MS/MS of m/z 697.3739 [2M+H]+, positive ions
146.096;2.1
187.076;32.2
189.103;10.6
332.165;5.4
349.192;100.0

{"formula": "C22H24N2O2", "smiles": "Cc1ccc(C)c2c(C)c(C(=O)N3CC(N)C(c4ccccc4)C3)oc12", "instrument": "Bruker timsTOF Pro 2", "collision_energy": "40 eV", "ccs": "267.9"}
